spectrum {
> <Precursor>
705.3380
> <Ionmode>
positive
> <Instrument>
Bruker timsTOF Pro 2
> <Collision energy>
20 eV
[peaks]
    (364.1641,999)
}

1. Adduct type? [2M+Na]+
2. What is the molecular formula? C19H23N3O3
3. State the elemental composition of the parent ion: C38H46N6NaO6+
